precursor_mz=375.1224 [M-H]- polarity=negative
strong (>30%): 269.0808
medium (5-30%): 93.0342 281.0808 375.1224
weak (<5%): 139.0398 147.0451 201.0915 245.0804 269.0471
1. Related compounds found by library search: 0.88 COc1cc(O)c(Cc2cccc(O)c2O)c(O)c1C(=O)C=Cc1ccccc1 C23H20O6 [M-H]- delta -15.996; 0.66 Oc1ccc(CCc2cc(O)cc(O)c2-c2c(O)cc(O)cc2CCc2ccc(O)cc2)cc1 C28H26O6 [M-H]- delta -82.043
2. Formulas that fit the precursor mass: C10H25ClN6O5S (+0.3 ppm), C10H21N10O2PS (-2.8 ppm), C23H20O5 (-3.7 ppm); 64 CHNOPSFCl formulas within 5 ppm
3. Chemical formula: C23H20O5
4. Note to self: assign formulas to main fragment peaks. 281.0808 C17H13O4-; 269.0808 C16H13O4-; 201.0915 C13H13O2-; 93.0342 C6H5O-
5. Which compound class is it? Phenylpropanoids and polyketides > Diarylheptanoids > Linear diarylheptanoids
6. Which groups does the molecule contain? ketone; phenol; methoxy; benzene ring
7. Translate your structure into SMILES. COc1cc(O)c(Cc2ccccc2O)c(O)c1C(=O)C=Cc1ccccc1
8. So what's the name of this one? 2',4'-dihydroxy-3'-(2-hydroxy benzyl)-6'-methoxy chalcone
9. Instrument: Orbitrap ID-X
10. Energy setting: 30% (normalized)
